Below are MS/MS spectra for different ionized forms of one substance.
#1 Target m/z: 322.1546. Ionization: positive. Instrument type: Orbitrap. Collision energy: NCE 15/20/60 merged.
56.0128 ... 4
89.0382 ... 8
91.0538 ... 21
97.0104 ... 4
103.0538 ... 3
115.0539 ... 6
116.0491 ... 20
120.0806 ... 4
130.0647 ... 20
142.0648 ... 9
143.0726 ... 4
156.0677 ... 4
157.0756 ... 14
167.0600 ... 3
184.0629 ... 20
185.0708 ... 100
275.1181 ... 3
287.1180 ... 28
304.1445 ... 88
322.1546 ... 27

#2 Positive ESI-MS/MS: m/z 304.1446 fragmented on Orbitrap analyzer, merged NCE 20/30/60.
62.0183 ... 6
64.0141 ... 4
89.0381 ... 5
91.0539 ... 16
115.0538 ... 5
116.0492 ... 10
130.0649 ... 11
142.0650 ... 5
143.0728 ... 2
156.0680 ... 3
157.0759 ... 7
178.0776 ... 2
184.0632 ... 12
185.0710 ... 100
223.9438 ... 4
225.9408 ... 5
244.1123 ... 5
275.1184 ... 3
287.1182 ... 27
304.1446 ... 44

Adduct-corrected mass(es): 321.1473 from 322.1546 as [M+H]+; 321.1479 from 304.1446 as [M+H-H2O]+.
Formula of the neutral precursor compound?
C19H19N3O2
Which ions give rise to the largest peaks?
from the [M+H-H2O]+ precursor, 287.1182 C19H15N2O+; 185.0710 C11H9N2O+; 184.0632 C11H8N2O+; 130.0649 C9H8N+; 91.0539 C7H7+
In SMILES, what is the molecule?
OC(CNCc1cccc(Oc2ncccn2)c1)c1ccccc1
